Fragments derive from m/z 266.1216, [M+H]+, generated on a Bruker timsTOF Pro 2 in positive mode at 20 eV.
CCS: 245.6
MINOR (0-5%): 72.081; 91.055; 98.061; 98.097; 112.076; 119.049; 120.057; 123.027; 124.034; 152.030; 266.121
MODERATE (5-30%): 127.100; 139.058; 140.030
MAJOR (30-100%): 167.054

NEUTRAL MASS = 265.1136
PRECURSOR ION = C14H20NO2S+
FRAGMENTS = 167.054 C9H11OS+; 140.030 C7H8OS+; 139.058 C8H11S+
FORMULA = C14H19NO2S
RDBE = 6
GROUPS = amide; thioether; benzene ring
SMILES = CSc1ccc(OC(C)C(=O)NC2CC2C)cc1
